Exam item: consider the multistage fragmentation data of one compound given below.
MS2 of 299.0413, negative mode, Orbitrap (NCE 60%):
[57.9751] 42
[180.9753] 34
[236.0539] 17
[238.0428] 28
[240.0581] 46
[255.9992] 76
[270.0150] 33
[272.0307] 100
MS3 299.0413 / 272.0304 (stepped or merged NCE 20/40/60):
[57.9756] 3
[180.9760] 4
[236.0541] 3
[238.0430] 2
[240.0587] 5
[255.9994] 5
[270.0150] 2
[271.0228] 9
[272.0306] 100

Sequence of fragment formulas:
C16H12ClN2S-, minus CHN gives C15H11ClNS-
1. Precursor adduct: [M-H]-
2. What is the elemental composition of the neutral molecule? C16H13ClN2S
3. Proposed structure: Cc1ccccc1C1=NCC(=S)Nc2ccc(Cl)cc21
